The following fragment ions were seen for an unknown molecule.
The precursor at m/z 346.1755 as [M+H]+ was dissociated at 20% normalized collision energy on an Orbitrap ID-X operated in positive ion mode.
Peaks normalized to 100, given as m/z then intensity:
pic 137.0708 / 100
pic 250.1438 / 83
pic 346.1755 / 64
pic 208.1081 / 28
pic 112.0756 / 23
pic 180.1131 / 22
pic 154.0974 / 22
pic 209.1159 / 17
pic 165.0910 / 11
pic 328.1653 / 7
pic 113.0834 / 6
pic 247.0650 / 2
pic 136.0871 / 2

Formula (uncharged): C18H23N3O4
Predicted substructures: amide, benzene ring
Molecular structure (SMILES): CCOc1ccc(OC(C)C(=O)NCCCn2ncccc2=O)cc1
